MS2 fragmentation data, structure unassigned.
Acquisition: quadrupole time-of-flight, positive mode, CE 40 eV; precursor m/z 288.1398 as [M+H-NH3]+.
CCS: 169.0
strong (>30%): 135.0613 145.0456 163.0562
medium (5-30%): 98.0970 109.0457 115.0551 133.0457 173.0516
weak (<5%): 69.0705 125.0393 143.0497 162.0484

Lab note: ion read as [M+H-NH3]+, so M = 288.1398 + 16.0193 = 304.1591 Da.
Taking C17H21FN2O2 from the 23 candidates at 10 ppm (+1.2 ppm error, RDBE 8).
How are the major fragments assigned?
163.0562 C10H8FO+, loss of C7H11NO
145.0456 C10H6F+, loss of C7H13NO2
135.0613 C9H8F+, loss of C8H11NO2
133.0457 C9H6F+, loss of C8H13NO2
98.0970 C6H12N+, loss of C11H7FO2
Fragmentation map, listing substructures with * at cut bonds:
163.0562 *C(=O)C1CC1c1ccc(F)cc1
135.0613 *C1CC1c1ccc(F)cc1
133.0457 *C1CC1c1ccc(F)cc1
98.0970 *CN(*)C1CCCC1
Output: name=2-{N-cyclopentyl-1-[2-(4-fluorophenyl)cyclopropyl]formamido}acetamide; formula=C17H21FN2O2; smiles=NC(=O)CN(C(=O)C1CC1c1ccc(F)cc1)C1CCCC1
